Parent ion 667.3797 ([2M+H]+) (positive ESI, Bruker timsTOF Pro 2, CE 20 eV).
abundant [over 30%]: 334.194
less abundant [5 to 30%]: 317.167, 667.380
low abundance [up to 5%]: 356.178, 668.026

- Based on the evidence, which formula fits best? C18H24FN3O2
